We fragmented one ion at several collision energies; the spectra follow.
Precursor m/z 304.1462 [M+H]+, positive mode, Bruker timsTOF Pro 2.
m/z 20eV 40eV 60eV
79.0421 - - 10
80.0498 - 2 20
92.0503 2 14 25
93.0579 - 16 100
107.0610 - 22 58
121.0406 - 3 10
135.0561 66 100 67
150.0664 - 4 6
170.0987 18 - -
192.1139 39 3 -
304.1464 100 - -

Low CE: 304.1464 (C16H19FN3O2+) most intense. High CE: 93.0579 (C6H7N+) most intense.
1. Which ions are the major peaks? 170.0987 C9H13FNO+, 93.0579 C6H7N+, 80.0498 C5H6N+
2. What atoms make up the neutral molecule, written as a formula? C16H18FN3O2
3. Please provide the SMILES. CC(CNC(=O)NCc1cccnc1)Oc1cccc(F)c1
